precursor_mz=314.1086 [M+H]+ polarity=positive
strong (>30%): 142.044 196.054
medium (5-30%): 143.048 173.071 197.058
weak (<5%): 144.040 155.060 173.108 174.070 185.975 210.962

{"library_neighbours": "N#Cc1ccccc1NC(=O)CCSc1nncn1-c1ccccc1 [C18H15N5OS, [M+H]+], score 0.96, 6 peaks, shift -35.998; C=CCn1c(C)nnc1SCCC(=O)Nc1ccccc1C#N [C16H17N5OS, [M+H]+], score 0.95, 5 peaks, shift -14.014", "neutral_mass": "313.0997", "candidate_formulas": "C11H21ClFN3O2S (-4.4 ppm), C9H14F3N5O4 (+4.9 ppm), C15H15N5OS (+5.1 ppm), C7H16F5N5OS (+5.6 ppm), C14H17ClFN3O2 (+6.4 ppm); 43 CHNOPSFCl formulas within 10 ppm", "formula": "C15H15N5OS", "fragments": "196.054 C8H10N3OS+; 173.071 C10H9N2O+; 142.044 C5H8N3S+", "smiles": "C1CC1n1cnnc1SCCC(=O)Nc1ccccc1C#N", "instrument": "Bruker timsTOF Pro 2", "collision_energy": "20 eV", "ccs": "164.6"}
